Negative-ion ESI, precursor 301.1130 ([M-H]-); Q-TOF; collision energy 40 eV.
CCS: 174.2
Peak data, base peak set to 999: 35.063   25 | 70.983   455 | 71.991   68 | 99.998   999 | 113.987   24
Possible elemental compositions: C7H20ClFN8S (-0.5 ppm), C15H18N4OS (+0.5 ppm), C11H21ClF2N2O3 (-2.0 ppm), C16H19N2O2P (+6.2 ppm); 40 CHNOPSFCl formulas within 10 ppm. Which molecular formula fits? C15H18N4OS. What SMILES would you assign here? CC1(C)CCC(NC(=O)Nc2cnns2)c2ccccc21.
